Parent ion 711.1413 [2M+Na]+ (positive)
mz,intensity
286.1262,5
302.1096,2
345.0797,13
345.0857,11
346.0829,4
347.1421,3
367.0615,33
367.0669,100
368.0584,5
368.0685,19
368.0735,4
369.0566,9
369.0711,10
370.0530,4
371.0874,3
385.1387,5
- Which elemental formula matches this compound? C16H16N4OS2
- Instrument: Bruker timsTOF Pro 2
- CE: 40 eV
- Collision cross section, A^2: 258.0
